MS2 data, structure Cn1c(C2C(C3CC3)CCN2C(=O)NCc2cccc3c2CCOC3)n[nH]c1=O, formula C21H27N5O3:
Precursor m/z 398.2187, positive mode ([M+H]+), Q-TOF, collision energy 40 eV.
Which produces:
strong (>30%): 110.097 [C7H12N+] 117.070 [C9H9+] 147.081 [C10H11O+]
medium (5-30%): 91.054 [C7H7+] 100.051 [C3H6N3O+] 112.051 [C4H6N3O+] 115.055 [C9H7+] 192.113 [C10H14N3O+] 209.140 [C10H17N4O+] 235.119 [C11H15N4O2+]
weak (<5%): 68.050 81.070 [C6H9+] 93.070 [C7H9+] 119.086 [C9H11+] 164.082 [C8H10N3O+] 180.113 [C9H14N3O+]
Ion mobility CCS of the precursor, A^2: 183.5
